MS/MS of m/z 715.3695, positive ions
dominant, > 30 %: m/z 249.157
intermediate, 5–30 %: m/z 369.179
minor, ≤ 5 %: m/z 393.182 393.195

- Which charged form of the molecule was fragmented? [2M+Na]+
- Monoisotopic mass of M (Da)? 346.1893
- What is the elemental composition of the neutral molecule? C19H26N2O4
- Main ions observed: 369.179 C19H26N2NaO4+; 249.157 C12H22N2NaO2+
- Canonical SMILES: CCC(NC(=O)C1CCCN1C(=O)c1ccccc1O)C1CCCO1
- Instrument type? Bruker timsTOF Pro 2
- CE: 60 eV
- CCS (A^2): 252.1
